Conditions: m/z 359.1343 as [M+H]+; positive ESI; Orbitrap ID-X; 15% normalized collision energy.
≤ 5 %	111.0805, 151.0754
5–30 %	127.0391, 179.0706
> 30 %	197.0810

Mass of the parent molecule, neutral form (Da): 358.1264. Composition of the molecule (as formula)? C16H22O9. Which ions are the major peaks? 197.0810 C10H13O4+; 179.0706 C10H11O3+; 127.0391 C6H7O3+. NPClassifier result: Terpenoids > Monoterpenoids > Secoiridoid monoterpenoids. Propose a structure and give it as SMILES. C=CC1C(OC2OC(CO)C(O)C(O)C2O)OC=C2C(=O)OCCC21. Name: Sweroside.
